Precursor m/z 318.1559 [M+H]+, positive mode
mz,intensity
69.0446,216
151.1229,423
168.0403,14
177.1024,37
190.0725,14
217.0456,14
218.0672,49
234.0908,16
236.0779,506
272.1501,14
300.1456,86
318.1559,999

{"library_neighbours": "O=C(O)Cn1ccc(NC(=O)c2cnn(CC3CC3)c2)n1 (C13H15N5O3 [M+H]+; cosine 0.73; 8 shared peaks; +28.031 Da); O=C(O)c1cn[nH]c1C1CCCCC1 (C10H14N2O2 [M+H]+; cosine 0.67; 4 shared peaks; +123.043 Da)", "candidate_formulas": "C11H24FNO8 (+0.1 ppm), C15H19N5O3 (-0.5 ppm), C10H19F4N5O2 (+3.6 ppm); 16 CHNOPSFCl formulas within 5 ppm", "formula": "C15H19N5O3", "fragments": "300.1456 C15H18N5O2+, 236.0779 C9H10N5O3+, 218.0672 C9H8N5O2+, 151.1229 C9H15N2+, 69.0446 C3H5N2+", "smiles": "c1cc(NC(=O)c2cnn(C3CCCCC3)c2)nn1CC(=O)O", "name": "2-[3-(1-cyclohexyl-1H-pyrazole-4-amido)-1H-pyrazol-1-yl]acetic acid", "instrument": "Orbitrap ID-X", "collision_energy": "NCE 20%"}
